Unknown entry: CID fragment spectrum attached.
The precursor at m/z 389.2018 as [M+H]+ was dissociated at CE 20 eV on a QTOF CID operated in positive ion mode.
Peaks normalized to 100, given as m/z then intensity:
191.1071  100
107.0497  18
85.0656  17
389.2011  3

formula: C20H28N4O2S
name: 1-(3-methyl-1,2,4-thiadiazol-5-yl)-4-({4-[(oxolan-2-yl)methoxy]phenyl}methyl)-1,4-diazepane
smiles: Cc1nsc(N2CCCN(Cc3ccc(OCC4CCCO4)cc3)CC2)n1
